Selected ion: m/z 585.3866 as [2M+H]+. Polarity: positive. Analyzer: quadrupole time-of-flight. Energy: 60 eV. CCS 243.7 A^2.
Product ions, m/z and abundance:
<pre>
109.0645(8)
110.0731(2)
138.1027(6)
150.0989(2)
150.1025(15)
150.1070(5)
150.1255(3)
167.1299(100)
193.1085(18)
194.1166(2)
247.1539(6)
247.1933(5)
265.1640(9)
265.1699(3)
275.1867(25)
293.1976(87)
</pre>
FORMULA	C15H24N4O2
SMILES	C1(O)(C(=O)NCc2nnc(C3CCC3)n2C)CCCCC1
